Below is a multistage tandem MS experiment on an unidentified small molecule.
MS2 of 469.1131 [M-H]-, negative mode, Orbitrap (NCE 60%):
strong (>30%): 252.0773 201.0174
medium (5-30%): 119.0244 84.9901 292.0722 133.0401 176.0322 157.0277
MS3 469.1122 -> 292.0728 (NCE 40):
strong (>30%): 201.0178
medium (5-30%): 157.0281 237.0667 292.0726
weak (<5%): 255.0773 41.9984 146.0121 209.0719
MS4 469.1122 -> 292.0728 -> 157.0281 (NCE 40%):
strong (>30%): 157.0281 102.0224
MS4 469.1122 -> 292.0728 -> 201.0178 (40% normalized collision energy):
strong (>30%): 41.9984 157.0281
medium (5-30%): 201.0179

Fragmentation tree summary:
C23H16F3N4O4- -(C7H6F3NO)-> C16H10N3O3- -(C8H7O2)-> C8H3N3O-
C23H16F3N4O4- -(C7H6F3NO)-> C16H10N3O3- -(C7H7)-> C9H3N3O3-
- Write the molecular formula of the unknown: C23H17F3N4O4
- Structural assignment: C(C(=O)Nc1ccc(OC(F)(F)F)cc1)n1c(=O)n(Cc2ccccc2)c(=O)c2ncccc21
- Exam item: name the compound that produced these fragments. 2-{3-benzyl-2,4-dioxo-1H,2H,3H,4H-pyrido[3,2-d]pyrimidin-1-yl}-N-[4-(trifluoromethoxy)phenyl]acetamide
